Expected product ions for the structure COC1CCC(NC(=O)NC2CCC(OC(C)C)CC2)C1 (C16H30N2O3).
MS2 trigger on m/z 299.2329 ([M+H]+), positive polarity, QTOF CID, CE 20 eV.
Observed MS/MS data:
81.0712 14
84.0819 6
98.0974 29
116.1080 95
127.0873 6
141.1034 3
142.0870 20
158.1548 100
159.1133 2
184.1337 3
207.1497 25
239.1764 71
267.2073 4
299.2340 37
CCS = 177.9
